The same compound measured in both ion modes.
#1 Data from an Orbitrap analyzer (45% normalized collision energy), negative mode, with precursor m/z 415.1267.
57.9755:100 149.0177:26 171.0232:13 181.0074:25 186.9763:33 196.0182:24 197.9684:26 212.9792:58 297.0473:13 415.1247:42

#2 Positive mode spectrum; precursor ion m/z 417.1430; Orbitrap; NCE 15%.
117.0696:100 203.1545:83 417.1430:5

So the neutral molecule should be 416.1340 from 415.1267 as [M-H]-; 416.1357 from 417.1430 as [M+H]+.
Candidate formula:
C20H24N4O2S2
Peak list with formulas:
from the [M+H]+ precursor, 203.1545 C13H19N2+, 117.0696 C9H9+
Translate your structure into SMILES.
NS(=O)(=O)c1ccc(NC(=S)N2CCN(CC=Cc3ccccc3)CC2)cc1
